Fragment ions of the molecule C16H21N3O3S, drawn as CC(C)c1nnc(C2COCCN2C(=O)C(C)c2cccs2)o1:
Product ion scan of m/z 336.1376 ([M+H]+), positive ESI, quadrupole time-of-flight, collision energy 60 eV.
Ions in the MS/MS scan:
strong (>30%): 86.0606 [C4H8NO+] 111.0266 [C6H7S+]
medium (5-30%): 77.0392 113.0713 [C5H9N2O+]
weak (<5%): 85.0109 [C4H5S+]
CCS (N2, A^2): 177.4
